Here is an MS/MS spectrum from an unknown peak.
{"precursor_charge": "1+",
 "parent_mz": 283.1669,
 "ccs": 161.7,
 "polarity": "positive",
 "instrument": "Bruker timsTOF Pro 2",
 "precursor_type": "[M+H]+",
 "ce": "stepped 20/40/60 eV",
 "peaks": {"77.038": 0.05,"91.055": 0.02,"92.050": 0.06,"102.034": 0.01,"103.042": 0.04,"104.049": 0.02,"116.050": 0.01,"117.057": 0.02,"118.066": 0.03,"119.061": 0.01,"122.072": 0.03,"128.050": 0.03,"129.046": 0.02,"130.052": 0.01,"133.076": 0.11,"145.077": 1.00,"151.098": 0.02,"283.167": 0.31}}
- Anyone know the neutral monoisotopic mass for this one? 282.1593
- What's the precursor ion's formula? C15H19N6+
- Identify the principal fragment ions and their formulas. 145.077 C9H9N2+; 133.076 C8H9N2+; 128.050 C9H6N+; 122.072 C6H8N3+; 77.038 C6H5+
- Key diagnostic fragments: 77.038 = phenyl
- Formula: C15H18N6
- Identify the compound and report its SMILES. Cn1c(CNC2CCc3ncnn3C2)nc2ccccc21
